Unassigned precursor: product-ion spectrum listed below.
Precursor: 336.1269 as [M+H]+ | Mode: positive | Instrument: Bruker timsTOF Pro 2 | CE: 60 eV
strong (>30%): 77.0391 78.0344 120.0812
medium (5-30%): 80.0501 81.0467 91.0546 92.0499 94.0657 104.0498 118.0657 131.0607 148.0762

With [M+H]+ as the ion type, we get M = 336.1269 - 1.0073 = 335.1196.
59 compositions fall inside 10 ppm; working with C15H15F2N5O2 (+0.7 ppm; RDBE 10).
Reading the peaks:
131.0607 C8H7N2+, loss of C7H9F2N3O2
78.0344 C5H4N+, loss of C10H12F2N4O2
Substructures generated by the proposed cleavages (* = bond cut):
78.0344 *c1cccnc1*
Best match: C1CCN(c2ccc(C(=O)Nc3ncccc3OC(F)F)nn2)C1 [C15H15F2N5O2]
